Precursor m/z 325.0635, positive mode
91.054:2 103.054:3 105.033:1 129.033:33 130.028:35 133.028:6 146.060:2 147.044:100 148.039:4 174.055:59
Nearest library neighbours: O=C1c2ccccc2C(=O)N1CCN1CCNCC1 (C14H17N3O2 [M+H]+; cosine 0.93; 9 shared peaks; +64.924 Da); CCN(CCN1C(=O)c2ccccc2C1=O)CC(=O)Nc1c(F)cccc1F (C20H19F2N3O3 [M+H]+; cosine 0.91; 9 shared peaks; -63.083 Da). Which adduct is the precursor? [M+H]+. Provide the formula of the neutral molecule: C17H12N2O3S. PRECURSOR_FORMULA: C17H13N2O3S+. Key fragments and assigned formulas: 174.055 C10H8NO2+; 148.039 C8H6NO2+; 133.028 C8H5O2+; 130.028 C8H4NO+; 129.033 C9H5O+. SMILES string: O=C1c2ccccc2C(=O)N1CCSc1nc2ccccc2o1. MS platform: Orbitrap ID-X. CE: NCE 60%.
